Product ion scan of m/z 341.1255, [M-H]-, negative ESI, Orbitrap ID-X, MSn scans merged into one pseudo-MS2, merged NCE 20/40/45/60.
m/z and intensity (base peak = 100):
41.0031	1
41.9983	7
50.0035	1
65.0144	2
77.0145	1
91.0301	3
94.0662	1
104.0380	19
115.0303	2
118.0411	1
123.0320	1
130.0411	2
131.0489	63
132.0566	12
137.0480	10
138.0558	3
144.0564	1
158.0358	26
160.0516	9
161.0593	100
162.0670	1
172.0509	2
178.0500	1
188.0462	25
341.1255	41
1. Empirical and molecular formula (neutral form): C17H18N4O4
2. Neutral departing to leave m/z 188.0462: C8H11NO2
3. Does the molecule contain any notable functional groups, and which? amide; alcohol; benzene ring; pyridine; imidazole
4. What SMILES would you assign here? Cc1cc(=O)c(OCC(=O)Nc2ccc3nc(CO)[nH]c3c2)cn1C
